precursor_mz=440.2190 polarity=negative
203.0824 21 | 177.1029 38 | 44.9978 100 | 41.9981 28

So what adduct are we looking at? [M+HCOO]-
State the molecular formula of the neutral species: C23H29N3O3
Peak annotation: 203.0824 C11H11N2O2-; 177.1029 C10H13N2O-; 41.9981 CNO-
Functional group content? amide; alcohol; tertiary amine; benzene ring; piperidine
Can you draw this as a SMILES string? CC(NC(=O)C(c1ccccc1)N1CCC(O)CC1)C(=O)NCc1ccccc1
Instrument: Orbitrap ID-X
Collision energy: NCE 60%
